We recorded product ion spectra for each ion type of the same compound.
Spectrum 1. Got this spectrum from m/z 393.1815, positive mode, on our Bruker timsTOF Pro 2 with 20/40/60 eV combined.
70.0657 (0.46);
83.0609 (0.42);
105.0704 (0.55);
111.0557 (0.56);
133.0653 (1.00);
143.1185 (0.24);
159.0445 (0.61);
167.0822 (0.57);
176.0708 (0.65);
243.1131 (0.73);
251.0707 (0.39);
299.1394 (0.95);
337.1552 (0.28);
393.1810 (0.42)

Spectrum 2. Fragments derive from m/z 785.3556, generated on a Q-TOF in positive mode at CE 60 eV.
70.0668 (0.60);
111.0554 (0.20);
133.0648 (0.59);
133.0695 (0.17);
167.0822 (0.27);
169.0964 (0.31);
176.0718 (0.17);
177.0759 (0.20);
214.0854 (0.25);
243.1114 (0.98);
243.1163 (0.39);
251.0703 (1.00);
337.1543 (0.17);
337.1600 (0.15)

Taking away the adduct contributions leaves 392.1742 from 393.1815 as [M+H]+, 392.1742 from 785.3556 as [2M+H]+.
- What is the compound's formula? C23H24N2O4
- Major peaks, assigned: from the [2M+H]+ precursor, 251.0703 C16H11O3+, 243.1114 C14H15N2O2+, 169.0964 C8H13N2O2+, 133.0648 C9H9O+, 70.0668 C4H8N+
- Any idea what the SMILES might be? CCC(=O)N1CCC(NC(=O)c2oc3ccccc3c2COc2ccccc2)C1
